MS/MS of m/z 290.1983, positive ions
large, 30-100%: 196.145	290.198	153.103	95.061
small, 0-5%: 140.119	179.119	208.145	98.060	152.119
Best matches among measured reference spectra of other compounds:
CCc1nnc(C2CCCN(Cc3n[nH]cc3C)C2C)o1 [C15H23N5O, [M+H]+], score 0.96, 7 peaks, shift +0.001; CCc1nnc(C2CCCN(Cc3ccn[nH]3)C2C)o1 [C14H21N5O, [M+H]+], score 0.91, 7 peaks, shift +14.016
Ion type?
[M+H]+
From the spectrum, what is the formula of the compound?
C15H23N5O
Label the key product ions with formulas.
196.145 C10H18N3O+; 179.119 C10H15N2O+; 153.103 C8H13N2O+; 140.119 C7H14N3+; 95.061 C5H7N2+
Predicted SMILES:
CCc1nnc(C2CCCN(CCc3cn[nH]c3)C2C)o1
Which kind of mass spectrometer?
Bruker timsTOF Pro 2
Collision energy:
20/40/60 eV combined
Collision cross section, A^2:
173.2
